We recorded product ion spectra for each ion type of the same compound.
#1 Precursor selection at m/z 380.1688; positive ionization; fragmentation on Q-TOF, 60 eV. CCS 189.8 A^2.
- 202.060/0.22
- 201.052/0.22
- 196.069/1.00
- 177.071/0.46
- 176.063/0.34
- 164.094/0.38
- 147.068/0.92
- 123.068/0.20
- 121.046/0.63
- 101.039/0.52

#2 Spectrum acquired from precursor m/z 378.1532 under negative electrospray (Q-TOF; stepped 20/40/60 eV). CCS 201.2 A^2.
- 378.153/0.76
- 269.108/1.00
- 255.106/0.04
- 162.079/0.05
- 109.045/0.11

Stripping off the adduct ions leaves 379.1615 from 380.1688 as [M+H]+; 379.1605 from 378.1532 as [M-H]-.
1. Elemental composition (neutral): C21H19F2N5
2. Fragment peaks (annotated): from the [M+H]+ precursor, 177.071 C14H9+; 164.094 C7H10N5+; 147.068 C7H7N4+; 121.046 C8H6F+; 101.039 C8H5+
3. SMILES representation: Cc1nc(NC(Cc2cccc(F)c2)c2cccc(F)c2)c2cnn(C)c2n1
